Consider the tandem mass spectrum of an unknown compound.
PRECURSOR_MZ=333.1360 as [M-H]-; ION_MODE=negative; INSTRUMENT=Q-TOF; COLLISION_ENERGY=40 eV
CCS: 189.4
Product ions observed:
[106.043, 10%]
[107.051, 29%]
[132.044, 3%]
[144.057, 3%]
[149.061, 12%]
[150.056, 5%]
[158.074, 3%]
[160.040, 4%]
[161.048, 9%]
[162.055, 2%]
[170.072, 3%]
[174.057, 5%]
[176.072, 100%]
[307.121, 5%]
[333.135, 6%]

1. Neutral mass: 334.1430
2. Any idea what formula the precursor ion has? C19H17N4O2-
3. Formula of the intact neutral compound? C19H18N4O2
4. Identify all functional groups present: amide, phenol, benzene ring
5. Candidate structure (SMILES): Cc1ccc(C(=O)N2CCn3c(nnc3-c3ccccc3)C2)cc1O
